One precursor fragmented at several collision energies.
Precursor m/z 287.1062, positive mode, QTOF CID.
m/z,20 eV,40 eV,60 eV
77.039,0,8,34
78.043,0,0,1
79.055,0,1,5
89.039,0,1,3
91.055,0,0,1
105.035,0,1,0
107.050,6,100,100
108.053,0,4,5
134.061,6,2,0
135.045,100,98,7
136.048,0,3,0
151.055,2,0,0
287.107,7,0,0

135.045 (C8H7O2+) dominates at low energy and 107.050 (C7H7O+) at high energy.
Give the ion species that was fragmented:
[M+H]+
Which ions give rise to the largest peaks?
135.045 C8H7O2+, 107.050 C7H7O+, 77.039 C6H5+
Elemental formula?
C12H18N2O4S
Best-matching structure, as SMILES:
O=S(=O)(NCc1ccc(C(=O)O)cc1)N(CC)CC
